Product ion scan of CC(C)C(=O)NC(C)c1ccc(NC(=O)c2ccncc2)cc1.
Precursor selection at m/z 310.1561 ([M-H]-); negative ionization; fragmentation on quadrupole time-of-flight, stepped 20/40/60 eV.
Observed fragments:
78.0352 (22), 86.0615 (17), 144.0448 (4), 223.0877 (100), 310.1566 (52)
